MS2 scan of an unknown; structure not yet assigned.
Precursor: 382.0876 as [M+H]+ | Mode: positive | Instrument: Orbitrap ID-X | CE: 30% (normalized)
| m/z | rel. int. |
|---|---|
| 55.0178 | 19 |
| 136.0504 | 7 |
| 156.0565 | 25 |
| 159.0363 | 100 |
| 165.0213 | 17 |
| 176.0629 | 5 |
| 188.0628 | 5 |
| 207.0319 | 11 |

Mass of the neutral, [M+H]+ basis: 382.0876 - 1.0073 = 381.0803 Da
formula_candidates=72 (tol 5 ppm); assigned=C16H14ClF2N5O2; error=-0.2 ppm; rdbe=11
The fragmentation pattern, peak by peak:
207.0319 C10H8ClN2O+, loss of C6H7F2N3O
165.0213 C8H6ClN2+, loss of C8H9F2N3O2
159.0363 C6H5F2N2O+, loss of C10H10ClN3O
156.0565 C6H7FN3O+, loss of C10H8ClFN2O
55.0178 C3H3O+, loss of C13H12ClF2N5O
Explained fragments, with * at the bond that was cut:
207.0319 *CCc1nc(-c2ccc(Cl)cc2)no1
159.0363 *C(=O)c1cn(C)nc1C(F)F
Candidate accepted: Cn1cc(C(=O)NCCc2nc(-c3ccc(Cl)cc3)no2)c(C(F)F)n1, C16H14ClF2N5O2.
